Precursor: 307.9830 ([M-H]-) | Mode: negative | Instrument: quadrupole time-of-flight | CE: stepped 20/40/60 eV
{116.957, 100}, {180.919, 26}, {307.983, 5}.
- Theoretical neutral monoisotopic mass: 308.9896
- Elemental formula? C10H12ClNO4S2
- Fragment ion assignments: 180.919 C4H2ClO2S2-, 116.957 C4H2ClS-
- Structure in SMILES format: CC1CCC(C(=O)O)N1S(=O)(=O)c1sccc1Cl
- Name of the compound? rac-(2R,5R)-1-[(3-chlorothiophen-2-yl)sulfonyl]-5-methylpyrrolidine-2-carboxylic acid
